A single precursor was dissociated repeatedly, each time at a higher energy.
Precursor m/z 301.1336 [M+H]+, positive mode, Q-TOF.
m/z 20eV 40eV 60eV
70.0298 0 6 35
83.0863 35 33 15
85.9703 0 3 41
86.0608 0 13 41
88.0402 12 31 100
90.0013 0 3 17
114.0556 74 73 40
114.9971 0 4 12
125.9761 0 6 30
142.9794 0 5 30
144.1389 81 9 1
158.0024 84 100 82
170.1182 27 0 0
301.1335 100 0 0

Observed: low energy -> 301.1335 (C12H21N4O3S+) base peak; high energy -> 88.0402 (C3H6NO2+) base peak.
Q: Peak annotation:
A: 170.1182 C9H16NO2+, 158.0024 C4H4N3O2S+, 144.1389 C8H18NO+, 125.9761 C3N3OS+, 114.9971 C3H3N2OS+, 114.0556 C5H8NO2+, 88.0402 C3H6NO2+, 86.0608 C4H8NO+
Q: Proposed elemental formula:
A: C12H20N4O3S
Q: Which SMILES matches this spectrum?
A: COc1nnc(NC(=O)N2CCOCC2CC(C)C)s1
